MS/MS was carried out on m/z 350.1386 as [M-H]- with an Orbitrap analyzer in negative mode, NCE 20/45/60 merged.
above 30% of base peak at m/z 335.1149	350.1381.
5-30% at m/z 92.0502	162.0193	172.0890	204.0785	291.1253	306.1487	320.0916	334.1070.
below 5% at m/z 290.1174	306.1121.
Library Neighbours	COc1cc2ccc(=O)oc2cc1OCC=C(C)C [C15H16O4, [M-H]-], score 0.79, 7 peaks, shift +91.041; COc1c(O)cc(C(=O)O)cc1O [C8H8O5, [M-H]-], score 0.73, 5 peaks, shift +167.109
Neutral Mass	351.1471
Candidate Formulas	C15H30NO2PS2 (+0.9 ppm), C11H23Cl2N9 (+1.5 ppm), C8H24Cl2FN9O (-1.7 ppm), C21H21NO4 (-3.4 ppm), C14H26NO7P (+3.4 ppm); 31 CHNOPSFCl formulas within 5 ppm
Formula	C21H21NO4
Neutral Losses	CH3 (a methyl radical) to 335.1149; CO2 (carbon dioxide) to 306.1487
Class	Benzenoids > Benzene and substituted derivatives > Anilides
Groups	carboxylic acid; amide; ketone; benzene ring
Smiles	CC1(C)C(=O)C(C)(C)c2cc(C(=O)Nc3ccc(C(=O)O)cc3)ccc21
